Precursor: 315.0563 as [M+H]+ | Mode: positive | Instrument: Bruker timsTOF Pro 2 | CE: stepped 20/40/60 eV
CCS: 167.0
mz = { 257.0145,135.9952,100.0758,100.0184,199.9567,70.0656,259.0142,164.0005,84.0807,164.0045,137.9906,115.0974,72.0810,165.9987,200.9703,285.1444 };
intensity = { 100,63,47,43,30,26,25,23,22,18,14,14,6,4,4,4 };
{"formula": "C13H15ClN2O3S", "smiles": "CC1CN(S(=O)(=O)c2ccc(C#N)c(Cl)c2)C(C)CO1"}
